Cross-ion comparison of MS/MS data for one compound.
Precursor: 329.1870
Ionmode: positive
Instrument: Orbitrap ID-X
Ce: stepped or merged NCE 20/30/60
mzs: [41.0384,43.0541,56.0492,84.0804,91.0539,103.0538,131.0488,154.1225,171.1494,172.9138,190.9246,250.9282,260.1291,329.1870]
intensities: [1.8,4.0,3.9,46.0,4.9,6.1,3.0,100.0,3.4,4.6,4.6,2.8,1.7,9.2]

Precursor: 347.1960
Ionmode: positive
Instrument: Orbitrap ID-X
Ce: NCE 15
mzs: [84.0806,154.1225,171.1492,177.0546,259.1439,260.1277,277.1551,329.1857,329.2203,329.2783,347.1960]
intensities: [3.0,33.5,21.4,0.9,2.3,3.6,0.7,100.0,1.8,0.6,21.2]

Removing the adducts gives 346.1903 from 329.1870 as [M+H-H2O]+, 346.1887 from 347.1960 as [M+H]+.
Formula	C19H26N2O4
Fragments	from the [M+H-H2O]+ precursor, 154.1225 C9H16NO+; 103.0538 C8H7+; 91.0539 C7H7+; 84.0804 C5H10N+; 43.0541 C3H7+
Smiles	CC(C)C(=O)NC1CCCN(C(=O)CCc2ccccc2C(=O)O)C1
Name	2-{3-[3-(2-methylpropanamido)piperidin-1-yl]-3-oxopropyl}benzoic acid
